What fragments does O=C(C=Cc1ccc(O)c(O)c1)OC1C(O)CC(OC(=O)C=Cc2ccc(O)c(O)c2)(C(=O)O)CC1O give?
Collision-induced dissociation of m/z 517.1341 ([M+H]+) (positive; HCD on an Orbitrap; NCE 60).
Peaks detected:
       mz    Height       ion
   89.038        99     C7H5+
  107.049        32    C7H7O+
  117.033       139    C8H5O+
  135.044       389   C8H7O2+
  145.028       294   C9H5O2+
  163.039       999   C9H7O3+
